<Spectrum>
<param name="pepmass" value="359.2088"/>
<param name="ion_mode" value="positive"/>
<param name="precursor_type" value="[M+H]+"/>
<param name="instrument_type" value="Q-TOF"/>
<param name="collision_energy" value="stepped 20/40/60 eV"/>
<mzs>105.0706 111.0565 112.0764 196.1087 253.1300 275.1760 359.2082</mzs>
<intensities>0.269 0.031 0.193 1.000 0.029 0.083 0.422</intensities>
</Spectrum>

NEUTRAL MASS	358.2005
FORMULA	C19H26N4O3
GROUPS	amide, tertiary amine, benzene ring, morpholine
SMILES	Cc1noc(C2CN(CC(=O)N(C)Cc3ccccc3C)CC(C)O2)n1
